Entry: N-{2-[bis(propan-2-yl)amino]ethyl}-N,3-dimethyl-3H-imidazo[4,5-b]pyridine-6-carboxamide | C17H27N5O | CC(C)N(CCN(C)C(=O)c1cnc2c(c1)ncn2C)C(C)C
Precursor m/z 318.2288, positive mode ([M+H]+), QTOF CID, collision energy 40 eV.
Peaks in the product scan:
- 30-100%: 217.109; 160.051
- 5-30%: 132.056
CCS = 180.6
